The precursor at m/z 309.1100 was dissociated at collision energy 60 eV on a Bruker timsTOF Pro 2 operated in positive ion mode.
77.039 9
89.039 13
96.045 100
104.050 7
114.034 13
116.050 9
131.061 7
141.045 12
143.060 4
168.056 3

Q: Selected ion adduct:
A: [M+H]+
Q: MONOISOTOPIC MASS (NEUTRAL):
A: 308.1022
Q: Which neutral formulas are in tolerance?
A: C9H18Cl2N8 (-1.4 ppm), C15H12N6O2 (+1.8 ppm), C12H13FN6O3 (-1.9 ppm), C11H21Cl2F3N2 (-2.2 ppm); 56 CHNOPSFCl formulas within 10 ppm
Q: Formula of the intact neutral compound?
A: C15H12N6O2
Q: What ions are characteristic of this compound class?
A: 77.039 = phenyl
Q: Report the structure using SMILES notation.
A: Cc1cnc(Cn2cnc3c(nnn3-c3ccccc3)c2=O)o1
Q: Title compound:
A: 6-[(5-methyl-1,3-oxazol-2-yl)methyl]-3-phenyl-3H,6H,7H-[1,2,3]triazolo[4,5-d]pyrimidin-7-one
